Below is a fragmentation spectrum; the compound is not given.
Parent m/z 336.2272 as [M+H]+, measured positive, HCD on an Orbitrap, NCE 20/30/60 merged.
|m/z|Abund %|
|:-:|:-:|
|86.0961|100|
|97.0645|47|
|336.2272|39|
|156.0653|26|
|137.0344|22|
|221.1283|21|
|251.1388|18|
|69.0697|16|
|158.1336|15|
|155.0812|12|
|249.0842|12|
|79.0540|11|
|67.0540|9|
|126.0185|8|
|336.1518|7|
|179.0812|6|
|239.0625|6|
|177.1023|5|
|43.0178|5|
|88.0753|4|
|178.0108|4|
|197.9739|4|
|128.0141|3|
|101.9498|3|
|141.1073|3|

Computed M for [M+H]+: 336.2272 - 1.0073 = 335.2199
Entry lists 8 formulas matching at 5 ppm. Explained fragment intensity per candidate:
C13H30ClN7O -0.3 ppm, 63%
C11H26FN9O2 +1.7 ppm, 67%
C18H29N3O3 -2.9 ppm, 86%
C11H29N9OS -4.9 ppm, 64%
Selected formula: C18H29N3O3 (error -2.9 ppm, RDBE 6).
Consistent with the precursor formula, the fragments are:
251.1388 C13H19N2O3+, loss of piperidine (C5H11N)
221.1283 C12H17N2O2+, loss of C6H13NO
137.0344 C6H5N2O2+, loss of C12H25NO
97.0645 C6H9O+, loss of C12H21N3O2
86.0961 C5H12N+, loss of C13H18N2O3
Bond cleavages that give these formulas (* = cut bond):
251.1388 *C1(CNC(=O)c2cc(C(C)C)on2)CCOCC1
97.0645 *CC1(*)CCOCC1
86.0961 *N1CCCCC1
These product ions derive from CC(C)c1cc(C(=O)NCC2(N3CCCCC3)CCOCC2)no1, molecular formula C18H29N3O3.
